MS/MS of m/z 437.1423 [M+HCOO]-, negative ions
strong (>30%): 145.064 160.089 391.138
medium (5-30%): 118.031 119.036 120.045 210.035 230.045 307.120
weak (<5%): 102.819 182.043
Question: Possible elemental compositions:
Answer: C13H26F2N2O7S (+3.1 ppm), C19H19F3N4O2 (-4.9 ppm), C23H27Cl2F (-8.4 ppm); 141 CHNOPSFCl formulas within 10 ppm
Question: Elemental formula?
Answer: C19H19F3N4O2
Question: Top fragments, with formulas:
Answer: 391.138 C19H18F3N4O2-; 307.120 C17H15N4O2-; 120.045 C7H6NO-
Question: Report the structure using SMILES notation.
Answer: Cc1nc2c(cc1C(=O)NCc1ccc(OCC(F)(F)F)cc1)c(C)nn2C
Question: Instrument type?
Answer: Bruker timsTOF Pro 2
Question: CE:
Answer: 40 eV
Question: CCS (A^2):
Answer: 268.3
